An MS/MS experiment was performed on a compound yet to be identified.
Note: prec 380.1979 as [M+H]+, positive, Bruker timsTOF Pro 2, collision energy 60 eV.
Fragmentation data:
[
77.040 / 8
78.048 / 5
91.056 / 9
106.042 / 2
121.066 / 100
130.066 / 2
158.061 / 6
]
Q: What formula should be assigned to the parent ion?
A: C22H26N3O3+
Q: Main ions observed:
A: 158.061 C10H8NO+, 121.066 C8H9O+, 91.056 C7H7+, 78.048 C6H6+, 77.040 C6H5+
Q: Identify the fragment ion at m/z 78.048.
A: C6H6+
Q: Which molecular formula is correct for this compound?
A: C22H25N3O3
Q: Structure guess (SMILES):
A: c1(OC)ccc(CN(C(=O)c2ccc3c(c2)CCC(N)C(=O)N3)C2CC2)cc1
